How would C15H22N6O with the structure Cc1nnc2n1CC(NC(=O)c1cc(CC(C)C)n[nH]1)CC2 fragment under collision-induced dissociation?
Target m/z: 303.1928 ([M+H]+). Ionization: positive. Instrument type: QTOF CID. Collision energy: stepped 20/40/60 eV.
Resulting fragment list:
mz:78.034 int:38 / mz:80.037 int:48 / mz:95.061 int:26 / mz:97.064 int:24 / mz:108.032 int:124 / mz:110.071 int:37 / mz:134.071 int:22 / mz:136.087 int:358 / mz:151.087 int:730 / mz:153.114 int:86 / mz:154.097 int:31 / mz:179.093 int:23 / mz:303.194 int:1000
CCS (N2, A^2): 179.6
